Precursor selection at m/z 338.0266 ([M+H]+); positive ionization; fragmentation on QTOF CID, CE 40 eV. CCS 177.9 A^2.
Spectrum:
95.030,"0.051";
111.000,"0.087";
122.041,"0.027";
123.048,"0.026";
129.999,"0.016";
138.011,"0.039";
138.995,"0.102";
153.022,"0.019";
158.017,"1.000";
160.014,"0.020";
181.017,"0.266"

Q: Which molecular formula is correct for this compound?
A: C15H10Cl2FN3O
Q: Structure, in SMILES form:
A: c1(Cl)cc(F)ccc1NCc1nnc(-c2cccc(Cl)c2)o1
